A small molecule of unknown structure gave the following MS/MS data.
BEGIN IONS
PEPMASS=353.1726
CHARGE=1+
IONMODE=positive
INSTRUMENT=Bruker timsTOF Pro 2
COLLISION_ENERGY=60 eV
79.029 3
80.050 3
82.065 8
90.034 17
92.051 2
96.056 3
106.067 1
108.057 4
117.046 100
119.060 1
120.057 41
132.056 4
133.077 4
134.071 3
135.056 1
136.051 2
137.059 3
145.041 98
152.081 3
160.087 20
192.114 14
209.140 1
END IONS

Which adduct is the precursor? [M+H]+. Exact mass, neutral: 352.1648. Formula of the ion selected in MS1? C18H21N6O2+. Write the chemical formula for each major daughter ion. 192.114 C10H14N3O+; 160.087 C9H10N3+; 145.041 C8H5N2O+; 132.056 C7H6N3+; 120.057 C6H6N3+; 117.046 C7H5N2+; 108.057 C5H6N3+; 82.065 C5H8N+. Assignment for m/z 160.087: C9H10N3+. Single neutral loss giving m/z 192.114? C8H7N3O. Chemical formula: C18H20N6O2. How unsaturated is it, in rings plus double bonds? 12. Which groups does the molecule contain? amide, methoxy, benzene ring, pyrrolidine, imidazole, pyrimidine. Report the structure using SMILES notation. COC1CC(CNC(=O)c2cccc3[nH]cnc23)N(c2ccncn2)C1.
